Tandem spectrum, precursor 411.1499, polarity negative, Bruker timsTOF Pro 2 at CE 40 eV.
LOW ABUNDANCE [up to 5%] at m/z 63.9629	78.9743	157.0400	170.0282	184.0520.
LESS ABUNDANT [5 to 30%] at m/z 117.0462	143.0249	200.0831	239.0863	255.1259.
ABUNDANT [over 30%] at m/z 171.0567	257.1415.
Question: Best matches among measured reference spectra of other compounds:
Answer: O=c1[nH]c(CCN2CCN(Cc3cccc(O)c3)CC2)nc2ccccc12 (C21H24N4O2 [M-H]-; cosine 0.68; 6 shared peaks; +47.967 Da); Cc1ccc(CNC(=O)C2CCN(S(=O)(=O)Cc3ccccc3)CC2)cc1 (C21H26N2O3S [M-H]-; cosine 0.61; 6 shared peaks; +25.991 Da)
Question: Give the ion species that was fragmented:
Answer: [M-H]-
Question: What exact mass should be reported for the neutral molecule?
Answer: 412.1569
Question: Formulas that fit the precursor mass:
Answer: C21H24N4O3S (+0.6 ppm), C9H24F4N10S2 (+2.1 ppm), C10H24ClF3N8O4 (+2.6 ppm), C15H26ClF5N2O3 (+4.8 ppm); 158 CHNOPSFCl formulas within 10 ppm
Question: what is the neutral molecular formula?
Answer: C21H24N4O3S
Question: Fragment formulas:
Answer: 257.1415 C14H17N4O-; 255.1259 C14H15N4O-; 239.0863 C11H15N2O2S-; 200.0831 C11H10N3O-; 171.0567 C10H7N2O-; 170.0282 C7H8NO2S-; 143.0249 C8H3N2O-; 117.0462 C7H5N2-
Question: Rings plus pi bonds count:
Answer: 12
Question: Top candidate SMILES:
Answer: N#Cc1ccc(NC(=O)CCN2CCN(S(=O)(=O)Cc3ccccc3)CC2)cc1
Question: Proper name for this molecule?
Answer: N-(4-cyanophenyl)-3-(4-phenylmethanesulfonylpiperazin-1-yl)propanamide
